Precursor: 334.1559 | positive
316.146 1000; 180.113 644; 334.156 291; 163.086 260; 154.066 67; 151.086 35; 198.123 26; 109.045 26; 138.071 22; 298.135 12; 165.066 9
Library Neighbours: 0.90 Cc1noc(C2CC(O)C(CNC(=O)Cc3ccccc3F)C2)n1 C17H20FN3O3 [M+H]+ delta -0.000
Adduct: [M+H]+
Candidate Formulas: C15H22F3N3S (-0.1 ppm), C17H20FN3O3 (-0.7 ppm), C12H21ClFN7O (+1.8 ppm), C12H23F4N3OS (-3.5 ppm); 24 CHNOPSFCl formulas within 5 ppm
Formula: C17H20FN3O3
Precursor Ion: C17H21FN3O3+
Fragments: 316.146 C17H19FN3O2+; 180.113 C9H14N3O+; 163.086 C9H11N2O+
Neutral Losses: H2O (water) to 316.146
Rdbe: 9
Smiles: Cc1noc(C2CC(O)C(CNC(=O)Cc3ccc(F)cc3)C2)n1
Instrument: Orbitrap ID-X
Collision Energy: 15% (normalized)
